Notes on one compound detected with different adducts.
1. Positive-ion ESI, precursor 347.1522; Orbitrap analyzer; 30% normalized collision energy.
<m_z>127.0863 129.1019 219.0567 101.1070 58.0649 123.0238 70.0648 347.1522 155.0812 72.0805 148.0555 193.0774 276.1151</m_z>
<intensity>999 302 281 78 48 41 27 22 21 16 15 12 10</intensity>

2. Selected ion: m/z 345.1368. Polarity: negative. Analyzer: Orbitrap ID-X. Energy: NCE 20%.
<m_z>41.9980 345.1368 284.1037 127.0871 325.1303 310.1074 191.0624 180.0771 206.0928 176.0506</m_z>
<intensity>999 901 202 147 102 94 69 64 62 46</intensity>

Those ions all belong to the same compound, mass 346.1449 from 347.1522 as [M+H]+, 346.1441 from 345.1368 as [M-H]-.
formula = C17H19FN4O3
fragments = from the [M+H]+ precursor, 219.0567 C11H8FN2O2+, 129.1019 C6H13N2O+, 127.0863 C6H11N2O+, 101.1070 C5H13N2+, 58.0649 C3H8N+
smiles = Cc1c(NC(=O)N2CC(=O)N(C)C(C)C2)noc1-c1ccccc1F
